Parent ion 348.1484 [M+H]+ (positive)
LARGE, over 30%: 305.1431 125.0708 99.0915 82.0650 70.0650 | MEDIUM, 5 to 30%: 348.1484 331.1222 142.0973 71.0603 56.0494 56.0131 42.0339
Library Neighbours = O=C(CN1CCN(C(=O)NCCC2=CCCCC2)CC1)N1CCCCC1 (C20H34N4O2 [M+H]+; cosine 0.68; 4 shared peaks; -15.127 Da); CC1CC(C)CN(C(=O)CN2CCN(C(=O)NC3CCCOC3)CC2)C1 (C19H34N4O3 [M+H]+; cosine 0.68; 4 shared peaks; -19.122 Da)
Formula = C16H21N5O2S
Precursor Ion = C16H22N5O2S+
Neutral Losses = H3N (ammonia) to 331.1222, CHNO (isocyanic acid) to 305.1431
Rdbe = 9
Groups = amide; tertiary amine; nitrile; urea; pyrrolidine; thiophene
Smiles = N#Cc1c(NC(=O)CN2CCC(NC(N)=O)C2)sc2c1CCCC2
Instrument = Orbitrap ID-X, MSn scans merged into one pseudo-MS2
Collision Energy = stepped or merged NCE 20/30/40/60
